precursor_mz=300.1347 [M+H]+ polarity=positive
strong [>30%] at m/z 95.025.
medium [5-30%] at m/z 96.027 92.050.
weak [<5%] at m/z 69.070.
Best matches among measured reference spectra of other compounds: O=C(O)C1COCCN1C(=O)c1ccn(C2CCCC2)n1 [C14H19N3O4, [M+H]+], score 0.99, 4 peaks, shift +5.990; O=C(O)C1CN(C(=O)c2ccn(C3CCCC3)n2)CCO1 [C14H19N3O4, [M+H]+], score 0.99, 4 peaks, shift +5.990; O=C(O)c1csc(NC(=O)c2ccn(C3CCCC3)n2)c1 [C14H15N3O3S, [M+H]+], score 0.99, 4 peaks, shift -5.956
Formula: C16H17N3O3
Candidate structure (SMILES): O=C(O)c1cccc(NC(=O)c2ccn(C3CCCC3)n2)c1
MS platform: Bruker timsTOF Pro 2
CE: 60 eV
CCS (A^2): 176.8
